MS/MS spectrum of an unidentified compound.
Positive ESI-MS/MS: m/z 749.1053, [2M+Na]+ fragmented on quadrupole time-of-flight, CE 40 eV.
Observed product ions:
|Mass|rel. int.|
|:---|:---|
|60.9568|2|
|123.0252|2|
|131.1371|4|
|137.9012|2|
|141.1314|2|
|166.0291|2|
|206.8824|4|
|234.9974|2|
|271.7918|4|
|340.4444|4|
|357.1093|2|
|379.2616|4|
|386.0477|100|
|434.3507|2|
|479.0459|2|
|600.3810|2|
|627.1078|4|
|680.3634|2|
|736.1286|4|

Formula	C16H18BrN3O2
Smiles	Cn1ccc(CC(=O)N2CC(C)(C)Oc3cc(Br)ccc32)n1
